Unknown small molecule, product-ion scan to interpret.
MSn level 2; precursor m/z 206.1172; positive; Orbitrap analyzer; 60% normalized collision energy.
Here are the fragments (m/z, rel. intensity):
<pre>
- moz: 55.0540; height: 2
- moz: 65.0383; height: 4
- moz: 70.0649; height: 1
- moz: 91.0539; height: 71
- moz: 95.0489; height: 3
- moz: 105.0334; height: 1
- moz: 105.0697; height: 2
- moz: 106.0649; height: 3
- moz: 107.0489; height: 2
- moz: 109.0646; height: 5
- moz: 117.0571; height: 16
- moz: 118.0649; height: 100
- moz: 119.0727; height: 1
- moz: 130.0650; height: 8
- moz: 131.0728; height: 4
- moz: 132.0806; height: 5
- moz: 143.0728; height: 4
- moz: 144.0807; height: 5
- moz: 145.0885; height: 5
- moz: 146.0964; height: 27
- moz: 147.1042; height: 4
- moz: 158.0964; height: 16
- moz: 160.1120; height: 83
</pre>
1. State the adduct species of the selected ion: [M+H]+
2. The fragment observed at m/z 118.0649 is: C8H8N+
3. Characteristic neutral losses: CH2O2 (formic acid (or H2O + CO)) to 160.1120, C4H8O2 (C4H8O2) to 118.0649
4. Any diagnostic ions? 91.0539 = benzyl/tropylium
5. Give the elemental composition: C12H15NO2
6. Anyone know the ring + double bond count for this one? 6
7. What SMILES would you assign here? O=C(O)Cc1ccccc1N1CCCC1
